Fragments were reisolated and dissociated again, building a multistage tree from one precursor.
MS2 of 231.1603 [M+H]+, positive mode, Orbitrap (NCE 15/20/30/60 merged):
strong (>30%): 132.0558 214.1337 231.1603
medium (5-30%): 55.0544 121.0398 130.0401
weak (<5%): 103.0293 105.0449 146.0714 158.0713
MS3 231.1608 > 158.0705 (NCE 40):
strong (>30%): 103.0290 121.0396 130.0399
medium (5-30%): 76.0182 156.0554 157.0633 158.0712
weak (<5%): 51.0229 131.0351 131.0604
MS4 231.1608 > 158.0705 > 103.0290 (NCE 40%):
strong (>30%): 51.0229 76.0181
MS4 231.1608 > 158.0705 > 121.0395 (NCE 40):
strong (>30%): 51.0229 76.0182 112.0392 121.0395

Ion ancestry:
C13H19N4+ -(C4H11N)-> C9H8N3+ -(C3H5N)-> C6H3N2+
- Which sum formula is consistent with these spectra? C13H18N4
- Propose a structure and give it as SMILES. N#Cc1ccc(N2CCC(CCN)CC2)cn1
- Substance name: 5-[4-(2-aminoethyl)piperidin-1-yl]pyridine-2-carbonitrile
